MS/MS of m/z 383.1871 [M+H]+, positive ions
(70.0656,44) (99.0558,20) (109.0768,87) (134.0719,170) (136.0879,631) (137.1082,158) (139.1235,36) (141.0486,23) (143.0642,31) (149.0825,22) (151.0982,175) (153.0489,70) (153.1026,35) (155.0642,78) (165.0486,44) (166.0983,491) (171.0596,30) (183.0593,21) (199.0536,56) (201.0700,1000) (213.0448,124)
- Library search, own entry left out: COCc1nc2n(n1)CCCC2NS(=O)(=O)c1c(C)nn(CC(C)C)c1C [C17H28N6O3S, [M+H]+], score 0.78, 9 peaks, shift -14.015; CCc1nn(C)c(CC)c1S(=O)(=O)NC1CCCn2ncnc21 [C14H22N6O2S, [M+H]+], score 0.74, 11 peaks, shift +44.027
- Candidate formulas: C16H26N6O3S (+2.9 ppm), C17H19FN10 (+5.2 ppm), C16H29ClF2N4S (+7.5 ppm), C17H35O3PS2 (+8.6 ppm); 76 CHNOPSFCl formulas within 10 ppm
- From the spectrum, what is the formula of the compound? C16H26N6O3S
- Peak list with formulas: 166.0983 C8H12N3O+, 155.0642 C7H11N2S+, 153.0489 C7H9N2S+, 151.0982 C7H11N4+, 137.1082 C8H13N2+, 136.0879 C7H10N3+, 134.0719 C7H8N3+, 109.0768 C6H9N2+
- Structure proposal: CCc1nn(C)c(CC)c1S(=O)(=O)NC1CCCn2nc(COC)nc21
- Instrument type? Bruker timsTOF Pro 2
- Which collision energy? 40 eV
- Collision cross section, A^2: 189.7
